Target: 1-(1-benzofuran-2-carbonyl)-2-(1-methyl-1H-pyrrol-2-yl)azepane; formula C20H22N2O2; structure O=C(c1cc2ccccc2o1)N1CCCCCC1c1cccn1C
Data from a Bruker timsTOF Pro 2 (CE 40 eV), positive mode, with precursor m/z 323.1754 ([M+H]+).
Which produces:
Big peaks (above 30% of base peak): 94.066 [C6H8N+],145.029 [C9H5O2+] | Mid-size peaks (5-30%): 89.039 [C7H5+],108.082 [C7H10N+],120.082 [C8H10N+],134.097 [C9H12N+],162.128 [C11H16N+]
